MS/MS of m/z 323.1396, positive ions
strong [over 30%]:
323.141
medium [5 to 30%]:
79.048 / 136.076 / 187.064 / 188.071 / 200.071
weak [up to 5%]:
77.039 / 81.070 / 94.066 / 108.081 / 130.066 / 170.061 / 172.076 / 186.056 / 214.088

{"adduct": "[M+H]+", "formula": "C19H18N2O3", "fragments": "214.088 C13H12NO2+, 200.071 C12H10NO2+, 188.071 C11H10NO2+, 187.064 C11H9NO2+, 186.056 C11H8NO2+, 172.076 C11H10NO+, 136.076 C8H10NO+, 108.081 C7H10N+", "smiles": "c1cncc(Oc2cccc(OCc3noc4c3CCCC4)c2)c1", "instrument": "Bruker timsTOF Pro 2", "collision_energy": "20/40/60 eV combined", "ccs": "171.5"}
